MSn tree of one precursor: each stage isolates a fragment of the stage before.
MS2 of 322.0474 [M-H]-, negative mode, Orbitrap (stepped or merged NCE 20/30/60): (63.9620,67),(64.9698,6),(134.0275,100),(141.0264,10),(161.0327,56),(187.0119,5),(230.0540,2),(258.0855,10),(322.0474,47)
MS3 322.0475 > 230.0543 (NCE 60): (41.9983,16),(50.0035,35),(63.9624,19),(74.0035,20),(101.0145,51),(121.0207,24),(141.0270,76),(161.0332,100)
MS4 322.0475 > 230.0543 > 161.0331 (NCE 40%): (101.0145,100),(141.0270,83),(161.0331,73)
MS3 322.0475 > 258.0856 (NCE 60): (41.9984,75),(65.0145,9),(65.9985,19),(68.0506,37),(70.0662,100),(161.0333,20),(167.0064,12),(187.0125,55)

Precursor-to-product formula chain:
C11H11F3N3O3S- -(C2H4O2S)-> C9H7F3N3O- -(C3H3NO)-> C6H4F3N2-
C11H11F3N3O3S- -(O2S)-> C11H11F3N3O-
Which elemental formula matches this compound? C11H12F3N3O3S
Elucidated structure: O=C(Nc1ccc(C(F)(F)F)nc1)N1CCS(=O)(=O)CC1
Which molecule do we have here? 1,1-dioxo-N-[6-(trifluoromethyl)pyridin-3-yl]-1lambda6-thiomorpholine-4-carboxamide
